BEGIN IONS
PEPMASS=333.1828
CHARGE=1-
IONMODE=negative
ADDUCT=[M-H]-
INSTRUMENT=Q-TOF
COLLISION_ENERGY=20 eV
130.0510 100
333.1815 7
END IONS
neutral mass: 334.1893
precursor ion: C18H25N2O4-
formula: C18H26N2O4
rdbe: 7
groups: carboxylic acid; urea; benzene ring; morpholine
smiles: c1cccc(CC(CNC(=O)N2CCOC(C(=O)O)C2)C(C)C)c1
